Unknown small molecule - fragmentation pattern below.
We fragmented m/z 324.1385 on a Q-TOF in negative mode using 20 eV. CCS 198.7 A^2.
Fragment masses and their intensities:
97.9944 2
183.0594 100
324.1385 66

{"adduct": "[M-H]-", "formula": "C15H23N3O3S", "smiles": "CC1(NC(=O)Nc2ncc(C3CCOCC3)s2)CCCOC1", "name": "1-(3-methyloxan-3-yl)-3-[5-(oxan-4-yl)-1,3-thiazol-2-yl]urea"}
